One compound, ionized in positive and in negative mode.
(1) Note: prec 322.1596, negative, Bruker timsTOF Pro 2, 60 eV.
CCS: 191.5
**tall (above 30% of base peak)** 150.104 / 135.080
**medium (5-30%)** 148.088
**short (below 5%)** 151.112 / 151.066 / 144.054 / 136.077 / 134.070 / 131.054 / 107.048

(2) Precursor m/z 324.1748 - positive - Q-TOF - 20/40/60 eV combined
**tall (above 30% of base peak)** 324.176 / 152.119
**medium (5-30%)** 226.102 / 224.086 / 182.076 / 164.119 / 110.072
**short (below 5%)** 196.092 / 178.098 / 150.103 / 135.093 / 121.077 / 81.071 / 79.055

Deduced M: 323.1669 from 322.1596 as [M-H]-; 323.1675 from 324.1748 as [M+H]+.
FORMULA	C16H25N3O2S
FRAGMENTS	from the [M-H]- precursor, 150.104 C8H12N3-; 148.088 C8H10N3-
SMILES	Cn1nc2c(c1NC(=O)CSCC1CCCCO1)CCCC2
